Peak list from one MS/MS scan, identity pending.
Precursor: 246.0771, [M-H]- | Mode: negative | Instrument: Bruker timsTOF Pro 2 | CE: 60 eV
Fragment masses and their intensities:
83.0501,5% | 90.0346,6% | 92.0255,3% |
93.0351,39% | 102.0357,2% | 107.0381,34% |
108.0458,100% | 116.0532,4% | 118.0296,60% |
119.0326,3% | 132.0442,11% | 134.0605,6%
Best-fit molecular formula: C13H13NO4
Top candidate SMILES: O=C(O)C1CN(C(=O)C2CC2)c2ccccc2O1
Library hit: 4-cyclopropanecarbonyl-3,4-dihydro-2H-1,4-benzoxazine-2-carboxylic acid
